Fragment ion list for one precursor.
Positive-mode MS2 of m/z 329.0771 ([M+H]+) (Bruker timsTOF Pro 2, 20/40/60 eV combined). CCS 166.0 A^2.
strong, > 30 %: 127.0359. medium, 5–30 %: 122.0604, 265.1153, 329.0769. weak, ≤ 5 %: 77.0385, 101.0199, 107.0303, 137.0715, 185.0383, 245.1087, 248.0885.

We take [M+H]+, so the intact neutral weighs 329.0771 - 1.0073 = 328.0698 Da.
formula_candidates=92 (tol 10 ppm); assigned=C14H14F2N2O3S; error=+1.5 ppm; rdbe=8
Candidate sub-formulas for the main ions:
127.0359 C7H5F2+, loss of C7H10N2O3S
122.0604 C7H8NO+, loss of C7H7F2NO2S
Portions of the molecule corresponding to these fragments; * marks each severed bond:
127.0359 *Cc1c(F)cccc1F
122.0604 *Cc1cccc(OC)n1
The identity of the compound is COc1cccc(CNS(=O)(=O)Cc2c(F)cccc2F)n1, formula C14H14F2N2O3S.
